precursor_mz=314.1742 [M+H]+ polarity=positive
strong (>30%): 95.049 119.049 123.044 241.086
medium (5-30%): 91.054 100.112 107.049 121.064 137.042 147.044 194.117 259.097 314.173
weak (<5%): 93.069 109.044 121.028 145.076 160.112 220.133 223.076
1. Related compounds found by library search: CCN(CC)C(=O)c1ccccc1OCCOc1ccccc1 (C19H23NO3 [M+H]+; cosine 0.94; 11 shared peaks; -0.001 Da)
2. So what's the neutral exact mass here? 313.1678
3. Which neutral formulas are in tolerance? C19H23NO3 (-2.8 ppm), C10H25FN5O3P (-3.1 ppm), C11H25ClFN5O2 (-3.7 ppm), C13H28ClNO5 (+4.2 ppm); 14 CHNOPSFCl formulas within 5 ppm
4. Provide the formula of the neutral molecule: C19H23NO3
5. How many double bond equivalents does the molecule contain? 9
6. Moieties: amide, methoxy, benzene ring
7. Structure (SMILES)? COc1ccccc1OCCCC(=O)Nc1ccc(C)c(C)c1
8. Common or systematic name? N-(3,4-dimethylphenyl)-4-(2-methoxyphenoxy)butanamide
9. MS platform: Orbitrap ID-X
10. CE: 30% (normalized)
